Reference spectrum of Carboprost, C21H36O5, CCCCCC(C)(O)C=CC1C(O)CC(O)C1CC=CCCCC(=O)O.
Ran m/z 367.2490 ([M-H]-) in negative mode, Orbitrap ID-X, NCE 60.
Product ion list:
41.003:92[C2HO-] 43.018:79[C2H3O-] 59.013:72[C2H3O2-] 69.034:35[C4H5O-] 71.013:33[C3H3O2-] 83.050:100[C5H7O-] 111.081:28[C7H11O-] 113.097:35[C7H13O-] 165.127:24[C11H17O-]
